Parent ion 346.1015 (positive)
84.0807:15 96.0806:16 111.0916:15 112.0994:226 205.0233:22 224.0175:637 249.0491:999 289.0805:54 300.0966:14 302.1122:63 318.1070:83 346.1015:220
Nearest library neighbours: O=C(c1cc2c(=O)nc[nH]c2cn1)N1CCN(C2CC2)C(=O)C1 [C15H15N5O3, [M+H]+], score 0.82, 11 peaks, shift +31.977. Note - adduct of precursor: [M+H]+. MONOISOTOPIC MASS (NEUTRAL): 345.0947. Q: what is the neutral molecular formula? C17H16FN3O2S. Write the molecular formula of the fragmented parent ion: C17H17FN3O2S+. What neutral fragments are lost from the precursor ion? CO (carbon monoxide) to 318.1070. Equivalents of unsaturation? 11. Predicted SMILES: N1(C2CC2)CCN(C(=O)c2csc(-c3ccc(F)cc3)n2)CC1=O. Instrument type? Orbitrap ID-X. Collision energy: NCE 30.
